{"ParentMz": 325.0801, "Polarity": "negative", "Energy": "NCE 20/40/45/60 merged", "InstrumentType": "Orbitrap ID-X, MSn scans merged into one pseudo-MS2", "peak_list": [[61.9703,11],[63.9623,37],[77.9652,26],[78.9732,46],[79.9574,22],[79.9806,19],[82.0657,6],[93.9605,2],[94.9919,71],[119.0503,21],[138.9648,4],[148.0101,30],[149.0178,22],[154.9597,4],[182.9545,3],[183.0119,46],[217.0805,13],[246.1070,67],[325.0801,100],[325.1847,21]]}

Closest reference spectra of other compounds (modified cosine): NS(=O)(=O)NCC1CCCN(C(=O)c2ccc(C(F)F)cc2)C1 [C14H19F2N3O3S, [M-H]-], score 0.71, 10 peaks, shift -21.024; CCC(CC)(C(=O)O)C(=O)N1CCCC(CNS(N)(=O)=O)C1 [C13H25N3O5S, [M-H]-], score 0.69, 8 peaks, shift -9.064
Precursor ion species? [M-H]-
Anyone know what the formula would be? C13H18N4O2S2
Major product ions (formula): 246.1070 C13H16N3S-; 148.0101 C7H4N2S-; 94.9919 H3N2O2S-; 78.9732 HNO2S-; 63.9623 O2S-
Structure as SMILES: N(CC1CCCN(c2nc3ccccc3s2)C1)S(N)(=O)=O
